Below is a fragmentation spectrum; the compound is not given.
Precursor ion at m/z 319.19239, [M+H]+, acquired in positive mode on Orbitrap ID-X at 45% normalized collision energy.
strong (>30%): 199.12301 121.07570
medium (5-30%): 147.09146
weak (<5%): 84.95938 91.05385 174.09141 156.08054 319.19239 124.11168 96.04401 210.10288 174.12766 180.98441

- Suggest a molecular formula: C20H22N4
- Canonical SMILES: N1(c2ccccn2)CCN(c2nc3cc(C)ccc3cc2C)CC1
